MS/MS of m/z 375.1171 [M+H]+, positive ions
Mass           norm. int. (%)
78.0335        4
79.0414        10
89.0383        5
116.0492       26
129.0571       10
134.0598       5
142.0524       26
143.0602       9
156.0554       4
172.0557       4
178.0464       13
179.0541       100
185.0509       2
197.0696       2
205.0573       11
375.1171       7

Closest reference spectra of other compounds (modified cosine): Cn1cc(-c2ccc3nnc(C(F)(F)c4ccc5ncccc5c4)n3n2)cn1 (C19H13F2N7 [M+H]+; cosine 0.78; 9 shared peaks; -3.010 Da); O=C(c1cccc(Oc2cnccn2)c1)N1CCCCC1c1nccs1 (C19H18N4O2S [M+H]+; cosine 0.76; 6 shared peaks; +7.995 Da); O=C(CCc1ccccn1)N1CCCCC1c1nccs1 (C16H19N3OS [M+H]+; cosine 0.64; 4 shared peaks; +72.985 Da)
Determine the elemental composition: C20H12F2N6
Annotated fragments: 179.0541 C10H7F2N+; 178.0464 C10H6F2N+; 78.0335 C5H4N+
Functional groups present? benzene ring; pyridine
Identify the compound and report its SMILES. FC(F)(c1ccc2ncccc2c1)c1nnc2ccc(-c3ccncc3)nn12
Instrument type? Orbitrap ID-X
CE: NCE 60%
